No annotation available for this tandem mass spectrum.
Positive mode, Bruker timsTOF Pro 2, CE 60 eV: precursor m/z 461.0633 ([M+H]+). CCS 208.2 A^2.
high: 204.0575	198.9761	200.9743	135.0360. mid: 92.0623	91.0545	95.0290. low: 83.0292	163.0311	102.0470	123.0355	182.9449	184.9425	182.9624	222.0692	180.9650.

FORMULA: C20H18BrFN4O3
SMILES: COC(=O)CC(NC(=O)c1nc(C)n(-c2ccc(F)cc2)n1)c1ccc(Br)cc1
NAME: methyl 3-(4-bromophenyl)-3-{[1-(4-fluorophenyl)-5-methyl-1H-1,2,4-triazol-3-yl]formamido}propanoate
